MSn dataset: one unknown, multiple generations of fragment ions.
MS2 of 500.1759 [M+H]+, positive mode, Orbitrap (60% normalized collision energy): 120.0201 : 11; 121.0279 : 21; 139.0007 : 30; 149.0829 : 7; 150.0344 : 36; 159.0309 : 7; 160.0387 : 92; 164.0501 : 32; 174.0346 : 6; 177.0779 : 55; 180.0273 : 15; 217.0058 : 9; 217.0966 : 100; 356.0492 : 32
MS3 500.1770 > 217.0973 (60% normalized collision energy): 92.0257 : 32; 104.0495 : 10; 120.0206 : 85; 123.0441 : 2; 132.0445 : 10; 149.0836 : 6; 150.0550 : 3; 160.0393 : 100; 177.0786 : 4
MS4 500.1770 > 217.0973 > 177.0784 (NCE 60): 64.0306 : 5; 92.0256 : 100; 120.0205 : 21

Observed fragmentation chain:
C24H27FN5O4S+ -(C12H14FN3O2S)-> C12H13N2O2+ -(C2H2N)-> C10H11NO2+
Question: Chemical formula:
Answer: C24H26FN5O4S
Question: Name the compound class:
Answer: Benzenoids > Benzene and substituted derivatives > Anilides
Question: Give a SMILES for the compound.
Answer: O=C(NCCCN1CCOCC1)c1ccc(OCc2nnc(C(=O)Nc3ccccc3F)s2)cc1
Question: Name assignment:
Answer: N-(2-FLUOROPHENYL)-5-[(4-{[3-(MORPHOLIN-4-YL)PROPYL]CARBAMOYL}PHENOXY)METHYL]-1,3,4-THIADIAZOLE-2-CARBOXAMIDE
